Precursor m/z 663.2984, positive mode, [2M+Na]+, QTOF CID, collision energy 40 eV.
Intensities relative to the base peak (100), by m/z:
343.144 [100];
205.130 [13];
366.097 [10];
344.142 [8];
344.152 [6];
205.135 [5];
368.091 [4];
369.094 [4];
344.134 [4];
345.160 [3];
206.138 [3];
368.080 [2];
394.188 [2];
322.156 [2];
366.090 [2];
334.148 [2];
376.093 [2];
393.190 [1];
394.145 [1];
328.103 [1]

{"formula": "C17H21FN2O3", "smiles": "C1CCC(C(=O)NC2CC2)CC1NC(=O)c1cc(F)ccc1O"}
